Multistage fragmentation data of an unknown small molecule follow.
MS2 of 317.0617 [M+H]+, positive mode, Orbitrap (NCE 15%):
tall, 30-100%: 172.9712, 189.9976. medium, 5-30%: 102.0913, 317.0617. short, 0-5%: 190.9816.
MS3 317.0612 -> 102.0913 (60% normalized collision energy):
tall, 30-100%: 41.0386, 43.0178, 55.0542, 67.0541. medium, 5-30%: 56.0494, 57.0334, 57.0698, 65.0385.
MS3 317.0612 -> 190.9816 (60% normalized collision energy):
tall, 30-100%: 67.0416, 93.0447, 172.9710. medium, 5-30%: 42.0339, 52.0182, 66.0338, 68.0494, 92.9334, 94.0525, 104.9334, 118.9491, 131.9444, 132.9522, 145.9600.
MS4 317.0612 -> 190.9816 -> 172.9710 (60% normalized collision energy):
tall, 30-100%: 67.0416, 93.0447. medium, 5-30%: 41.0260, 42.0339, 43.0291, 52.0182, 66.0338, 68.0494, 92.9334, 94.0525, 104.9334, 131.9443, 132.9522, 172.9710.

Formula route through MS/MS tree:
C11H18BrN4O2+ -(C6H6BrN3O)-> C5H12NO+
FORMULA	C11H17BrN4O2
SMILES	Cn1cc(Br)c(CNC(=O)NC2CCCOC2)n1
